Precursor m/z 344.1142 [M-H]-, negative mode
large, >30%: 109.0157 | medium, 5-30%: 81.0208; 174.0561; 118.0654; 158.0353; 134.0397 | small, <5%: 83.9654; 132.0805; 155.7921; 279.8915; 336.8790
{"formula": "C18H19NO6", "precursor_ion": "C18H18NO6-", "smiles": "CCOc1cc2c(cc1CNC(=O)c1ccc(C(=O)O)o1)OC(C)C2", "instrument": "Bruker timsTOF Pro 2", "collision_energy": "60 eV", "ccs": "196.7"}
